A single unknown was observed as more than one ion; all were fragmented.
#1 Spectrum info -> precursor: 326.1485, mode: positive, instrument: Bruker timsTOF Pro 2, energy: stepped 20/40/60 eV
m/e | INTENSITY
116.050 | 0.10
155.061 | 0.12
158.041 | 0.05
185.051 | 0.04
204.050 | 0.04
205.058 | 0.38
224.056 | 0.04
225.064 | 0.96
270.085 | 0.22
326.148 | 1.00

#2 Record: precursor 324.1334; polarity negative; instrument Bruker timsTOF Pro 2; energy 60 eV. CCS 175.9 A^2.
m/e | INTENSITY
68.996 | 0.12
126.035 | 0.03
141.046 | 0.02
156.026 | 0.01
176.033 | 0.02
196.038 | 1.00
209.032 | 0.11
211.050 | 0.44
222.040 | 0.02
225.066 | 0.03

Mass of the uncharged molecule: 325.1412 from 326.1485 as [M+H]+, 325.1407 from 324.1334 as [M-H]-.
{"formula": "C16H18F3N3O", "fragments": "from the [M+H]+ precursor, 270.085 C12H11F3N3O+, 225.064 C11H8F3N2+, 205.058 C11H7F2N2+, 158.041 C10H5FN+, 155.061 C10H7N2+", "smiles": "CC(C)(C)NC(=O)CNc1cc(C(F)(F)F)nc2ccccc12"}
